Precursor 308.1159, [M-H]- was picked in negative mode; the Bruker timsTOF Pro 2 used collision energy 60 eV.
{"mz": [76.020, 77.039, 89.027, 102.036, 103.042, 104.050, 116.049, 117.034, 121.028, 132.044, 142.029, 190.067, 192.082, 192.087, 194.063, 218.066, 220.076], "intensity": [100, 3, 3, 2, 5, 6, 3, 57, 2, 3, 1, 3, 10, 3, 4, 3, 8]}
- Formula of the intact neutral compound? C16H15N5O2
- Elemental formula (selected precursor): C16H14N5O2-
- Which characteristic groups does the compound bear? amide, methoxy, benzene ring
- Write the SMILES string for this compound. c1cc(NC(=O)C(OC)c2ccccc2)ccc1-c1nnn[nH]1
